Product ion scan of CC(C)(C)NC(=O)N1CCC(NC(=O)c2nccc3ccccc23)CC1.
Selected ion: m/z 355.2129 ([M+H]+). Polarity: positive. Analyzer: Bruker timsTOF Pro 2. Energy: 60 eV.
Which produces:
{"masses": [84.0810,101.0389,128.0498,155.0613,156.0450],
 "heights": [67,23,999,312,25],
 "ion": ["C5H10N+","","C9H6N+","C10H7N2+","C10H6NO+"]}
Ion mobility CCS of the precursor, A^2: 183.8
